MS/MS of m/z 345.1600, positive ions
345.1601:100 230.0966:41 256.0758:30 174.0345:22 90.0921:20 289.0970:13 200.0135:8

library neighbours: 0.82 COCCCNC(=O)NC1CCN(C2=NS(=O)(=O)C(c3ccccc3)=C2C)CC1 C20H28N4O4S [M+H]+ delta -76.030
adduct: [M+H]+
neutral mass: 344.1518
formula: C14H24N4O4S
fragments: 289.0970 C10H17N4O4S+, 256.0758 C10H14N3O3S+, 230.0966 C9H16N3O2S+, 90.0921 C4H12NO+
groups: alcohol, sulfonamide, urea, pyridine
smiles: OCC(CC)NC(=O)Nc1ccc(S(=O)(=O)NC(C)(C)C)cn1
instrument: Bruker timsTOF Pro 2
collision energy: 20 eV
ccs: 187.3
